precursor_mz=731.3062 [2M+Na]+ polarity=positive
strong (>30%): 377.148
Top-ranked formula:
C20H22N2O4
MS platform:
Bruker timsTOF Pro 2
CE:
20 eV
Collision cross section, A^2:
260.1
